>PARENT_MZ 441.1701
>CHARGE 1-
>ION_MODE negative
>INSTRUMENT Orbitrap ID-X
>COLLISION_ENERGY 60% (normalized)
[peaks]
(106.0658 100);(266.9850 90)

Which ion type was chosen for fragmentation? [M+Cl]-
Exact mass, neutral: 406.2005
Elemental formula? C23H26N4O3
What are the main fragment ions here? 106.0658 C7H8N-
Assigned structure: O=C(Nc1ccc(C(=O)N2CCCC2)cc1)C(=O)N1CCN(c2ccccc2)CC1
